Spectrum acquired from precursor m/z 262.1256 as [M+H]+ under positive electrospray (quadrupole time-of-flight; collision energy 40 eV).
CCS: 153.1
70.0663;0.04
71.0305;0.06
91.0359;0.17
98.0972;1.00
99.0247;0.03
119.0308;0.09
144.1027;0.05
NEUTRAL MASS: 261.1176
CANDIDATE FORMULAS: C15H19NOS (-1.6 ppm), C12H17F2NO3 (+2.6 ppm), C8H16FN7S (+4.3 ppm), C15H16FNO2 (+7.0 ppm); 10 CHNOPSFCl formulas within 10 ppm
FORMULA: C12H17F2NO3
NAME: 1-(3,3-difluorocyclobutanecarbonyl)-3-methylpiperidine-2-carboxylic acid
SMILES: CC1CCCN(C(=O)C2CC(F)(F)C2)C1C(=O)O
